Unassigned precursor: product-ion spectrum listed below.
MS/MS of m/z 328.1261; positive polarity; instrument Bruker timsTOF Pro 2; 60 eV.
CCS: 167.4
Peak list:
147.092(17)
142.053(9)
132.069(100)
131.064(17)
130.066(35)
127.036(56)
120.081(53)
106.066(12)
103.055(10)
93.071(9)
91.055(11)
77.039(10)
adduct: [M+H]+
formula: C18H15F2N3O
smiles: Cc1ccccc1-n1nccc1NC(=O)Cc1ccc(F)cc1F
